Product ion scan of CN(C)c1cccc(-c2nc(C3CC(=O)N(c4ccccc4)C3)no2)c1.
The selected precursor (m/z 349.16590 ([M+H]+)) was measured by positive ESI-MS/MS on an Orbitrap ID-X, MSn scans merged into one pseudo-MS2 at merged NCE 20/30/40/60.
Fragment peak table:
'77.03851': 29 C6H5+, '106.06492': 60 C7H8N+, '120.08055': 100 C8H10N+, '148.07537': 87 C9H10NO+, '216.11318': 73 C12H14N3O+, '244.10796': 37 C13H14N3O2+, '289.14495': 45 C18H17N4+, '349.16532': 55 C20H21N4O2+
